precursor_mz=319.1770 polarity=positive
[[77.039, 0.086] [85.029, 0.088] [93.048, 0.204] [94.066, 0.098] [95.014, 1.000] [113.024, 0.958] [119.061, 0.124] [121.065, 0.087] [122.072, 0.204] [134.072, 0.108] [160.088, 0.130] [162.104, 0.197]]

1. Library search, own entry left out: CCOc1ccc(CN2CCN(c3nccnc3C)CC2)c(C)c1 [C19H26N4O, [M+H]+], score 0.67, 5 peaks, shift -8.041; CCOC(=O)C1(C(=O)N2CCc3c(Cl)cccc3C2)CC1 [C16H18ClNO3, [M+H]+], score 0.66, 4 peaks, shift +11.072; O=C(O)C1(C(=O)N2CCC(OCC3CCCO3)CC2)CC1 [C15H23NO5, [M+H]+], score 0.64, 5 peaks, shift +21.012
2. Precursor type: [M+H]+
3. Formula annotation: C16H22N4O3
4. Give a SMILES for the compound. CCOC(=O)C1(C(=O)NCc2nnc(C3CC3)n2C2CC2)CC1
5. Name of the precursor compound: ethyl 1-{[(4,5-dicyclopropyl-4H-1,2,4-triazol-3-yl)methyl]carbamoyl}cyclopropane-1-carboxylate
6. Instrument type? Bruker timsTOF Pro 2
7. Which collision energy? 60 eV
8. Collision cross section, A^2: 179.7
